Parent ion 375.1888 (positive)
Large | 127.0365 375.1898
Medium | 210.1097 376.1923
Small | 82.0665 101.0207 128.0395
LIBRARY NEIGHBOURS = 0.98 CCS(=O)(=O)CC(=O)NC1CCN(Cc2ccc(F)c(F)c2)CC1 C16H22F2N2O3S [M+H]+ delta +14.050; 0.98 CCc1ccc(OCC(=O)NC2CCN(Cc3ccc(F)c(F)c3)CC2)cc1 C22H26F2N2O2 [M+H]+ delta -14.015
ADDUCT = [M+H]+
CANDIDATE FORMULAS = C14H24F2N8S (+0.7 ppm), C21H24F2N2O2 (+2.5 ppm), C14H30O11 (+7.2 ppm), C19H23F5N2 (+9.0 ppm); 74 CHNOPSFCl formulas within 10 ppm
FORMULA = C21H24F2N2O2
SMILES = c1(OCC(=O)NC2CCN(Cc3ccc(F)c(F)c3)CC2)ccc(C)cc1
INSTRUMENT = Bruker timsTOF Pro 2
COLLISION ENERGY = stepped 20/40/60 eV
CCS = 194.0
